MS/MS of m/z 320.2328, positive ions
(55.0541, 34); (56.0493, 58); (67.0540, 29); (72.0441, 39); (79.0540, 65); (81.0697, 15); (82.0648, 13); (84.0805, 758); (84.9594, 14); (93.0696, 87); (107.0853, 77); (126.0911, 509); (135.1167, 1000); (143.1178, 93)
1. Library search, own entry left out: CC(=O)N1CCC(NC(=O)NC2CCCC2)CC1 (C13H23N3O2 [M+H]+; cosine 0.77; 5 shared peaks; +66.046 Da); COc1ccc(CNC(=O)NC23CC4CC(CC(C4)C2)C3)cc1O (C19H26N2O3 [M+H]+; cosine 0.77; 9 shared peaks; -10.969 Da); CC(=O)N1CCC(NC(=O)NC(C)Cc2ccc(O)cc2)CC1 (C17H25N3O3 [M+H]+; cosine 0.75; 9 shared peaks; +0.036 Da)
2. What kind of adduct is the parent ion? [M+H]+
3. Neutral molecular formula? C18H29N3O2
4. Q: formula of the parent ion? C18H30N3O2+
5. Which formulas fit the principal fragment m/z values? 135.1167 C10H15+, 126.0911 C7H12NO+, 84.0805 C5H10N+
6. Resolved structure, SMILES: CC(=O)N1CCC(NC(=O)NC23CC4CC(CC(C4)C2)C3)CC1
7. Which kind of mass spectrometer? Orbitrap ID-X
8. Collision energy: 60% (normalized)
